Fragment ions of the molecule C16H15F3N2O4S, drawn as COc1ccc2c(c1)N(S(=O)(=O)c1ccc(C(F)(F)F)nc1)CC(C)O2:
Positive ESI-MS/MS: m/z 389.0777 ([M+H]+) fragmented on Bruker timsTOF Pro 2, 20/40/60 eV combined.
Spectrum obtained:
- abundant (>30%): 147.030 178.087 211.999
- less abundant (5-30%): 127.024 128.031 137.061 148.037 150.056 150.092 163.064 325.117 389.078
CCS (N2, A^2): 178.0
